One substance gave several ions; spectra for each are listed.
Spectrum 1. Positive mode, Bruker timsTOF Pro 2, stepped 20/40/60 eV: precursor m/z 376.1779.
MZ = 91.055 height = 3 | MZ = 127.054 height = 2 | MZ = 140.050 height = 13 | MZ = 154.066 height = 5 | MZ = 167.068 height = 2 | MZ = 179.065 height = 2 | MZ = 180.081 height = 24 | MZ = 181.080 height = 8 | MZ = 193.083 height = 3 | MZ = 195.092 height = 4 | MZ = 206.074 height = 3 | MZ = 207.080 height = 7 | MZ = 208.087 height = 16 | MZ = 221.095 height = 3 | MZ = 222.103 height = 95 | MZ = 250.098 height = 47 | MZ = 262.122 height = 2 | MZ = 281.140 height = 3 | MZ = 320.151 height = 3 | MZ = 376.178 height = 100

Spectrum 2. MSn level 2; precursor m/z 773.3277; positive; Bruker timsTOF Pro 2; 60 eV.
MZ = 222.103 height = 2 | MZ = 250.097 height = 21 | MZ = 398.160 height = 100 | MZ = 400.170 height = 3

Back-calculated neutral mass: 375.1706 from 376.1779 as [M+H]+; 375.1692 from 773.3277 as [2M+Na]+.
{"formula": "C21H21N5O2", "fragments": "from the [M+H]+ precursor, 250.098 C15H12N3O+, 222.103 C14H12N3+, 208.087 C13H10N3+", "smiles": "c1(C)cc(CN(C)C(=O)c2cc(-c3ccccc3)nc3c2c(C)nn3C)no1"}
